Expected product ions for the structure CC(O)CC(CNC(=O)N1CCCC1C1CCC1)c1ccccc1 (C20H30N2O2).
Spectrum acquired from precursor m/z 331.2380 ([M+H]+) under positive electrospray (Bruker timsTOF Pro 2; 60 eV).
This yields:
M/Z | 67.055 | 79.054 | 81.070 | 91.055 | 96.081 | 110.097 | 124.112 | 134.097
relative abundance | 100 | 70 | 74 | 48 | 87 | 43 | 45 | 31
label | C5H7+ | C6H7+ | C6H9+ | C7H7+ | C6H10N+ | C7H12N+ | C8H14N+ | C9H12N+
Collision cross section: 180.5
